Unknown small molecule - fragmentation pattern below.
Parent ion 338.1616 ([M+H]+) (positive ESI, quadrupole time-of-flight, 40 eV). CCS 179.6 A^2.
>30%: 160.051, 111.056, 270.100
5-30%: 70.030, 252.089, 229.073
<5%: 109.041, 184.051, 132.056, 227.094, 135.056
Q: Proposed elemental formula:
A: C18H19N5O2
Q: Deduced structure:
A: COc1cc(C(=O)Nc2nc3ccccc3n2C2CCCC2)ncn1
